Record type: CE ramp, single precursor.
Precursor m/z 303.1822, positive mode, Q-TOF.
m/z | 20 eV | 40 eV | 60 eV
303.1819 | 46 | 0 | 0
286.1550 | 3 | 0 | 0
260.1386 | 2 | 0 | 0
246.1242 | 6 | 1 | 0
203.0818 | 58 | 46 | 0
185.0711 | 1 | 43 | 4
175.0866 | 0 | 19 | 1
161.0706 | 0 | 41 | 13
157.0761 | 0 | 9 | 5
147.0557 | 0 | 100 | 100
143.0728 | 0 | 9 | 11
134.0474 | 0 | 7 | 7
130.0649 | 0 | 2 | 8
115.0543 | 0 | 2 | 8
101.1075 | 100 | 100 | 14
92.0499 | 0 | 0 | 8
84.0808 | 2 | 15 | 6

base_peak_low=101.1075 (C5H13N2+); base_peak_high=147.0557 (C8H7N2O+)
{"adduct": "[M+H]+", "formula": "C16H22N4O2", "smiles": "C(CCc1ccc2[nH]c(=O)[nH]c2c1)C(=O)N1CCNCC1C"}
